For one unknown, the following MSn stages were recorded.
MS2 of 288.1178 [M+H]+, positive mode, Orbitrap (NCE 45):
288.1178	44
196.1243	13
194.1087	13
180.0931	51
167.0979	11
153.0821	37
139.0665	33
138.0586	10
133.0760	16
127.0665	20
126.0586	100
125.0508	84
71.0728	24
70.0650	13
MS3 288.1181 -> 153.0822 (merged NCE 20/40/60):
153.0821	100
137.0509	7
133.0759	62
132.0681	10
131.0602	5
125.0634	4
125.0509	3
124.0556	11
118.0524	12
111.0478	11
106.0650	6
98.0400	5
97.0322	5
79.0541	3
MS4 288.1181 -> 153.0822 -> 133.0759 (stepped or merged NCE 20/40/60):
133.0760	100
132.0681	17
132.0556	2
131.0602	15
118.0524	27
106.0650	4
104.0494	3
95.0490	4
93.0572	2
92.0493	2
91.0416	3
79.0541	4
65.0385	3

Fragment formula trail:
C12H19FN3O2S+ -(C4H9NO2S)-> C8H10FN2+ -(FH)-> C8H9N2+
Q: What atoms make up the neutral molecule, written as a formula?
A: C12H18FN3O2S
Q: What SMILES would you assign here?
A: CCS(=O)(=O)N1CCN(c2ccncc2F)C(C)C1
